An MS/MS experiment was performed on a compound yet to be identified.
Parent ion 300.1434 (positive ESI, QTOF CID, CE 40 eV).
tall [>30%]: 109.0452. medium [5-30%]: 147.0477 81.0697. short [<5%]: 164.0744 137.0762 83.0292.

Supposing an [M+H]+ ion, M works out to 300.1434 - 1.0073 = 299.1361 Da.
Elemental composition C15H22FNO2S (+2.0 ppm, RDBE 5), picked from 22 formulas within 10 ppm.
Fragment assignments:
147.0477 C6H11O2S+, loss of C9H12FN
109.0452 C7H6F+, loss of C8H17NO2S; fluorobenzyl
81.0697 C6H9+, loss of C9H14FNO2S
Spectrum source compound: CCC(NCC1CCS(=O)(=O)CC1)c1ccccc1F, C15H22FNO2S.
